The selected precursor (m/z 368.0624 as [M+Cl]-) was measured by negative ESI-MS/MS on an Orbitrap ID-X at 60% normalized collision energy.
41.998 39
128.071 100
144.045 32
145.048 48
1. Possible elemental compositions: C8H15ClF3N7O2 (+0.6 ppm), C19H15N3OS (-1.8 ppm), C11H17ClFN7S (-2.6 ppm), C14H18F2NO4P (-3.5 ppm), C15H18ClF2NO3 (-4.0 ppm); 37 CHNOPSFCl formulas within 5 ppm
2. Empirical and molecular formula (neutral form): C15H18ClF2NO3
3. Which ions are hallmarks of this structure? 41.998 = cyanate
4. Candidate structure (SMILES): O=C(NC(CCO)C1CCOCC1)c1cc(F)c(F)cc1Cl
